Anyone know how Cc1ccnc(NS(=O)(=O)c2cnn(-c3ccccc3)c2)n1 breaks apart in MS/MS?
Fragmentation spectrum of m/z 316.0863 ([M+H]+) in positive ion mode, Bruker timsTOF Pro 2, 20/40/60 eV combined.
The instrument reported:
high	145.077 [C9H9N2+] / 316.087 [C14H14N5O2S+] / 172.018 / 115.055 / 104.050
mid	77.039 [C6H5+] / 154.123 / 207.023 [C9H7N2O2S+] / 81.045 [C4H5N2+] / 108.056 [C5H6N3+] / 89.038 / 143.061 [C9H7N2+] / 118.065 / 109.063 / 111.081
low	91.054 / 93.045 [C5H5N2+] / 82.053 / 116.050 / 67.029 [C3H3N2+]
Collision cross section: 174.9
